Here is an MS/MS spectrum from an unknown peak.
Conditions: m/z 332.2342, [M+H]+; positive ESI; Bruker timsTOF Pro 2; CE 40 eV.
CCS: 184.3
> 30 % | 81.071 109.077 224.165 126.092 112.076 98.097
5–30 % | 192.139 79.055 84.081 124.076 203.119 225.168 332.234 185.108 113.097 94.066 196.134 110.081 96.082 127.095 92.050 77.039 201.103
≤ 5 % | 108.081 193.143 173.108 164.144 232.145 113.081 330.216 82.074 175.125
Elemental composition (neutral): C19H29N3O2. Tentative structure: COCC1(CN2CCC(C(=O)Nc3cccc(C)n3)CC2)CCC1.
